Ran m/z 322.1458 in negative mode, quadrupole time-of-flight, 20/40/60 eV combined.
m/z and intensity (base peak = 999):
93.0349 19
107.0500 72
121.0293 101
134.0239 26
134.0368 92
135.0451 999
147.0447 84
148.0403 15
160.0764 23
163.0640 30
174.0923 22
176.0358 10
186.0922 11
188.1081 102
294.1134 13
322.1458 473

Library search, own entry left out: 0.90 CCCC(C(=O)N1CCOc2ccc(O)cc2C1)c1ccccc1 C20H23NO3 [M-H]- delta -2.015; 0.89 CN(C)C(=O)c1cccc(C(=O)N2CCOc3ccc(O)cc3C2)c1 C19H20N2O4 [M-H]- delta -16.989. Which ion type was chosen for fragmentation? [M-H]-. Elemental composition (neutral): C20H21NO3. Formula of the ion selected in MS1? C20H20NO3-. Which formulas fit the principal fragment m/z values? 188.1081 C12H14NO-, 147.0447 C9H7O2-, 135.0451 C8H7O2-, 134.0368 C8H6O2-, 121.0293 C7H5O2-. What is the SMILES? c12cc(O)ccc1OCCN(C(=O)C1(c3ccccc3)CCC1)C2.
